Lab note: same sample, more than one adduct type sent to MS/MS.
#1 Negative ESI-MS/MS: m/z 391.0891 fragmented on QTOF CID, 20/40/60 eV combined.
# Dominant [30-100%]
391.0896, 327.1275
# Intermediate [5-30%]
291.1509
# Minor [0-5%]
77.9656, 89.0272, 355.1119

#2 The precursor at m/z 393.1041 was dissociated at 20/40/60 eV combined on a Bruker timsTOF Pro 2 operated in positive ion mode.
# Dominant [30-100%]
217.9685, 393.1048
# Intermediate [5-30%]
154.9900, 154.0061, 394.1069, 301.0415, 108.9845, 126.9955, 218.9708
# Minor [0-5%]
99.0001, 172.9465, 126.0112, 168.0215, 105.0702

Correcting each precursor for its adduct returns 392.0964 from 391.0891 as [M-H]-, 392.0968 from 393.1041 as [M+H]+.
Give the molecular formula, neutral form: C19H21ClN2O3S. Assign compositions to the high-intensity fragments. from the [M+H]+ precursor, 301.0415 C12H14ClN2O3S+; 217.9685 C7H5ClNO3S+; 172.9465 C6H2ClO2S+; 154.0061 C7H5ClNO+; 108.9845 C6H2Cl+. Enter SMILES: Cc1ccccc1C1CCN(C(=O)c2ccc(S(N)(=O)=O)c(Cl)c2)CC1. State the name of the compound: 2-chloro-4-[4-(2-methylphenyl)piperidine-1-carbonyl]benzene-1-sulfonamide.
